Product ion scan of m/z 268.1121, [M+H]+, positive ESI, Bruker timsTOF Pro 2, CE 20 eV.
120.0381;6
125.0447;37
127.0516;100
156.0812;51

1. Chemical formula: C12H17N3O2S
2. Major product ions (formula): 127.0516 C5H7N2O2+
3. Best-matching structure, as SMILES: CCc1ccc(CNC(=O)NC2CNC(=O)C2)s1
